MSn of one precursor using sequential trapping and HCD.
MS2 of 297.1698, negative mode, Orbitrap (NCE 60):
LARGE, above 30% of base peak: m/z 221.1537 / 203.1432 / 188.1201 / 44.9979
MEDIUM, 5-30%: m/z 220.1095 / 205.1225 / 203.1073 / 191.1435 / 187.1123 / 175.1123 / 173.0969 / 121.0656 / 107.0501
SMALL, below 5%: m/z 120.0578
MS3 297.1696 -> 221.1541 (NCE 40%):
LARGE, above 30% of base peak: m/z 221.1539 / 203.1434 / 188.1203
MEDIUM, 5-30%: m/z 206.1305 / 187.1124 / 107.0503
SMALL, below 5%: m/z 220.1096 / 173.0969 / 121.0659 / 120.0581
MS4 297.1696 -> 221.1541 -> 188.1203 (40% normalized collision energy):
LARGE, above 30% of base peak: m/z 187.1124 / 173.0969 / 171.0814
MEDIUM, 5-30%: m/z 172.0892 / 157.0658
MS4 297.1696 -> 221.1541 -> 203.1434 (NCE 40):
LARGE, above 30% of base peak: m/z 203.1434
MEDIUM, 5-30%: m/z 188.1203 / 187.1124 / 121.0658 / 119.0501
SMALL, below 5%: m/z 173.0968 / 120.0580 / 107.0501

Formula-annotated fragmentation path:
C16H25O5- -(C2H4O3)-> C14H21O2- -(CH5O)-> C13H16O-
C16H25O5- -(C2H4O3)-> C14H21O2- -(H2O)-> C14H19O-
- The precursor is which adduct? [M+HCOO]-
- Which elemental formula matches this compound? C15H24O3
- Natural-product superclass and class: Terpenoids > Sesquiterpenoids > Drimane sesquiterpenoids
- Tentative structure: CC1=CC(=O)C2C(C)(C)CC(O)CC2(C)C1CO
- Known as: 2alpha,11-dihydroxy-6-oxodrim-7-ene
- Known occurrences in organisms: Aspergillus ustus
